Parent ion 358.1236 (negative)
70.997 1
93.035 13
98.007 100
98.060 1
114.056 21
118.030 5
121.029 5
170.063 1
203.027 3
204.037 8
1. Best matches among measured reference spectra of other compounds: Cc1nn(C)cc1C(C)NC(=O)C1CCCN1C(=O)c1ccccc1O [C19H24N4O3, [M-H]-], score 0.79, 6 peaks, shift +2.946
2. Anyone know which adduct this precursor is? [M-H]-
3. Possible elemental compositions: C18H21N3O3S (+1.4 ppm), C15H19F2N3O5 (+4.5 ppm), C9H26N7O2PS2 (-5.1 ppm), C20H22ClNO3 (+5.7 ppm), C11H18FN9O2S (+5.7 ppm); 80 CHNOPSFCl formulas within 10 ppm
4. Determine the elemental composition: C18H21N3O3S
5. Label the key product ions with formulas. 204.037 C10H8N2OS-, 98.007 C4H4NS-, 93.035 C6H5O-
6. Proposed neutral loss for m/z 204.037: C8H12NO2
7. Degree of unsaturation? 10
8. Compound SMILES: Cc1csc(C(C)NC(=O)C2CCCN2C(=O)c2ccccc2O)n1
9. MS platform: Bruker timsTOF Pro 2
10. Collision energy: 60 eV
11. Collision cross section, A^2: 185.9
